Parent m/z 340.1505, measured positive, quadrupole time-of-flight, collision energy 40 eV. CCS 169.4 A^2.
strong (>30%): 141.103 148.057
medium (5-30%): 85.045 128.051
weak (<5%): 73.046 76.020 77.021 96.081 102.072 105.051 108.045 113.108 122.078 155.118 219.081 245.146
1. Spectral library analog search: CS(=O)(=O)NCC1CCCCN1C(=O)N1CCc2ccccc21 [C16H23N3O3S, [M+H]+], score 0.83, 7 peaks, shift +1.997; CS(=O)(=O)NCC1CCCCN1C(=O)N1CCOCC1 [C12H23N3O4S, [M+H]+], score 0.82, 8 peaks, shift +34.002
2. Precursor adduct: [M+H]+
3. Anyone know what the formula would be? C13H23F2N3O3S
4. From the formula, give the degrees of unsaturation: 3
5. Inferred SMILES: O=C(N1CCC(F)(F)CC1)N1CCCCC1CNS(C)(=O)=O
